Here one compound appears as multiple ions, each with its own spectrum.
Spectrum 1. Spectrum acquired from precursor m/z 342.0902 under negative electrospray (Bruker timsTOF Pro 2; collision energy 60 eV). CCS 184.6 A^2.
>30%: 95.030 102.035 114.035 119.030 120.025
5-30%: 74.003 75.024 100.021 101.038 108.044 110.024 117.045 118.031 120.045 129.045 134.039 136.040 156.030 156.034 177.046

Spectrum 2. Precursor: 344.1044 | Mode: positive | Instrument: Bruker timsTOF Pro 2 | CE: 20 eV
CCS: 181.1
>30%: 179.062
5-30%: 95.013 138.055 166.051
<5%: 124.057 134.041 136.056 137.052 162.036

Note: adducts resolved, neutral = 343.0975 from 342.0902 as [M-H]-; 343.0971 from 344.1044 as [M+H]+.
1. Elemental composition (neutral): C17H14FN3O4
2. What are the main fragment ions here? from the [M-H]- precursor, 120.045 C7H6NO-; 114.035 C8H4N-; 108.044 C6H6NO-; 95.030 C6H4F-; 75.024 C6H3-
3. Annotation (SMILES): CC(NC(=O)c1ccoc1)C(=O)Nc1cc(-c2ccccc2F)no1
